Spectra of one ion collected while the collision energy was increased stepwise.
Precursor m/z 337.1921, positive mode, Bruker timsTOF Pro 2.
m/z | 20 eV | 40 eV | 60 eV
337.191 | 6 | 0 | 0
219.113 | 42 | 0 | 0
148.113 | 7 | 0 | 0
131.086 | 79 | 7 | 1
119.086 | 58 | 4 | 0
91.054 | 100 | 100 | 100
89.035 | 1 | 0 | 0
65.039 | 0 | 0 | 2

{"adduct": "[M+H]+", "formula": "C21H24N2O2", "name": "N-benzyl-N-cyclopropyl-N'-(1-phenylpropyl)ethanediamide", "smiles": "CCC(NC(=O)C(=O)N(Cc1ccccc1)C1CC1)c1ccccc1"}
